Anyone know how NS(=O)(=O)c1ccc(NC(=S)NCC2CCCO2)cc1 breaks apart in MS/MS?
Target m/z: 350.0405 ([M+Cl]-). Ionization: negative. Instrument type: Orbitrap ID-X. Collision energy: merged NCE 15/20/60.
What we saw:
strong:
131.0482 280.0750 314.0625
medium:
77.9649 78.9727 171.0225 195.0097
